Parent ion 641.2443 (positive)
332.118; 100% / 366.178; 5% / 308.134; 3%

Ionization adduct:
[2M+Na]+
Q: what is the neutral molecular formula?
C18H16FN3O
Formula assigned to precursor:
C36H32F2N6NaO2+
Instrument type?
Bruker timsTOF Pro 2
Which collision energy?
20/40/60 eV combined
Collision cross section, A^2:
238.1
